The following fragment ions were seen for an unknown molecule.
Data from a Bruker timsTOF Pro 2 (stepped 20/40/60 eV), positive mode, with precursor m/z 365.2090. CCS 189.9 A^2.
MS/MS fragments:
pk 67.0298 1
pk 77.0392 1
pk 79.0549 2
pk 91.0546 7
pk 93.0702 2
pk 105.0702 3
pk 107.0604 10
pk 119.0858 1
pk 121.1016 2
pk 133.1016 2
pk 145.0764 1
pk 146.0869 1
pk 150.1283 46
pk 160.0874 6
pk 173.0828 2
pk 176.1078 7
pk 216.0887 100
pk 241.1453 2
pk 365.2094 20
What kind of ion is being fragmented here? [M+H]+
Deduce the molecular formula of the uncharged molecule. C20H24N6O
Q: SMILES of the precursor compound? Cc1cc(C)nc(-n2nccc2NC(=O)N2CC3C4C=CC(CC4)C3C2)n1
